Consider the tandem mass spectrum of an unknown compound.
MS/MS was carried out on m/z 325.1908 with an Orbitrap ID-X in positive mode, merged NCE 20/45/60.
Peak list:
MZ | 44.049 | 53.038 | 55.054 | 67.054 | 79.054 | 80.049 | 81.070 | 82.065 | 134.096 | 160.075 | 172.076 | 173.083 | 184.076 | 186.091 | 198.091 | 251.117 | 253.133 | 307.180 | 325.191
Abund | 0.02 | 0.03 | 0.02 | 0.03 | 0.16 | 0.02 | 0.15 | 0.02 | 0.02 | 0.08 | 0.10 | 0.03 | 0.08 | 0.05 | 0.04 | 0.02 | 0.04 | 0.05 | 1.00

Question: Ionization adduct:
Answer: [M+H]+
Question: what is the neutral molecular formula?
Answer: C20H24N2O2
Question: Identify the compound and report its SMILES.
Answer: C=CC1CN2CCC1CC2C(O)c1ccnc2ccc(OC)cc12
